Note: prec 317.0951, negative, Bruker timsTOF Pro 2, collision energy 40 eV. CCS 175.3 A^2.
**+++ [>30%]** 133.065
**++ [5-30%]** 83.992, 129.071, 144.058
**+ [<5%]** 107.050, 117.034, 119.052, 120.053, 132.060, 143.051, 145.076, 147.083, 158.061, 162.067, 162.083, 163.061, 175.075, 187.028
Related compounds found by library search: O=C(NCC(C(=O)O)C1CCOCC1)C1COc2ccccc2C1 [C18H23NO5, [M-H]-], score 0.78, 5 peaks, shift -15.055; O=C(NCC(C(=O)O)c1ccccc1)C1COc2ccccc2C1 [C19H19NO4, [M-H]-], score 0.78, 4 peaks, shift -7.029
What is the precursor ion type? [M-H]-
What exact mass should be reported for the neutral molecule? 318.1038
Formulas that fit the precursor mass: C19H14F4 (-2.5 ppm), C13H22ClF3OS (-2.6 ppm), C14H20FO5P (-2.7 ppm), C14H17F3N2OS (+3.2 ppm), C16H18N2O3S (-4.5 ppm); 68 CHNOPSFCl formulas within 10 ppm
What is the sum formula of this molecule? C16H18N2O3S
Peak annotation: 162.067 C10H10O2-; 144.058 C10H8O-; 133.065 C9H9O-; 129.071 C10H9-; 83.992 C3H2NS-
Substructures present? amide; alcohol; methoxy; benzene ring; thiazole
Q: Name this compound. (1r,3r)-3-hydroxy-1-(4-methoxyphenyl)-N-[(1,3-thiazol-2-yl)methyl]cyclobutane-1-carboxamide
Molecular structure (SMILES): COc1ccc(C2(C(=O)NCc3nccs3)CC(O)C2)cc1
